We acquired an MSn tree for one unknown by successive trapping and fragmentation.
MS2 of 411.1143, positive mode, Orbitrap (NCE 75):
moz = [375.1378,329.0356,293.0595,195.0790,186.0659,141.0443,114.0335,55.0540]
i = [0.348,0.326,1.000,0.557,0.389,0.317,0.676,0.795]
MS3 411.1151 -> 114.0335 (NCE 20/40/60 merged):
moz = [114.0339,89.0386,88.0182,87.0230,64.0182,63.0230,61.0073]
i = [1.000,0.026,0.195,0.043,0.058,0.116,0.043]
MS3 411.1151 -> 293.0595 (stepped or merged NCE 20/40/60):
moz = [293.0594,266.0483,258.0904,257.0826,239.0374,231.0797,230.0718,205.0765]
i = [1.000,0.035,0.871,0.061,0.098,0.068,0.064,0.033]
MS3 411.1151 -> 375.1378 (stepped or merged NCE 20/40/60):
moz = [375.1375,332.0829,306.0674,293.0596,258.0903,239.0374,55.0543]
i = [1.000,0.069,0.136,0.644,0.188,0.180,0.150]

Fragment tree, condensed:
C22H21Cl2N4+ -(C6H11Cl)-> C16H10ClN4+
C22H21Cl2N4+ -(ClH)-> C22H20ClN4+
What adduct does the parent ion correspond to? [M+H]+. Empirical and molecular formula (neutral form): C22H20Cl2N4. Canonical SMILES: Clc1ccc(Nc2nc3ccccc3c3nc(C4CCCCC4)[nH]c23)cc1Cl.
